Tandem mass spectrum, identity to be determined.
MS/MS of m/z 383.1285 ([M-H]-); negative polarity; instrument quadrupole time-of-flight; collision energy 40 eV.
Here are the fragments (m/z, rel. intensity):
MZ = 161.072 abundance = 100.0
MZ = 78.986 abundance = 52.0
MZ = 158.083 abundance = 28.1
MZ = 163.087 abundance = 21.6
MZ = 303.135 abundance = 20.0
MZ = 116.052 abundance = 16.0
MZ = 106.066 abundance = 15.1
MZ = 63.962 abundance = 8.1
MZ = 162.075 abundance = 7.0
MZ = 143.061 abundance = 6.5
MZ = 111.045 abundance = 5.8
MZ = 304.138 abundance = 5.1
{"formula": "C17H24N2O6S", "smiles": "O=S(C)(=O)N(CC(=O)NC1(CC(=O)O)CCOCC1)c1ccccc1C"}
